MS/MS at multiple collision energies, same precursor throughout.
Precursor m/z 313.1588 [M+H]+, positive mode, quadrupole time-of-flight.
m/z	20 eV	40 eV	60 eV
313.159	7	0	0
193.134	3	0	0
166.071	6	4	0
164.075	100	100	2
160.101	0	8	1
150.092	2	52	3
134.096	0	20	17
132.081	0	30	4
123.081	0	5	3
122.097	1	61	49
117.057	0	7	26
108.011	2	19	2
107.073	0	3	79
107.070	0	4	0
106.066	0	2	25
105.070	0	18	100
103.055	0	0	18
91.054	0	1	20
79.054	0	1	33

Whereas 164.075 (C6H14NO2S+) is the most intense fragment under gentle conditions, 105.070 (C8H9+) prevails under harsh ones.
1. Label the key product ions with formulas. 164.075 C6H14NO2S+; 150.092 C9H12NO+; 134.096 C9H12N+; 132.081 C9H10N+; 122.097 C8H12N+; 108.011 C2H6NO2S+; 107.073 C7H9N+; 106.066 C7H8N+
2. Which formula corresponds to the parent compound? C15H24N2O3S
3. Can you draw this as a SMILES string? C(C)CCS(=O)(=O)N(C)CC(=O)Nc1c(C)cccc1C
